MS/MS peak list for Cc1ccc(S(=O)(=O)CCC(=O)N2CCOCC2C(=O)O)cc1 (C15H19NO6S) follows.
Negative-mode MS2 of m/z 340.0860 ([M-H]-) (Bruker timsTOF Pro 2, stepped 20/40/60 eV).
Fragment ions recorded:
- S over 30%: 155.017
- M 5 to 30%: 91.055 / 184.061
- W up to 5%: 71.014
Collision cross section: 171.3
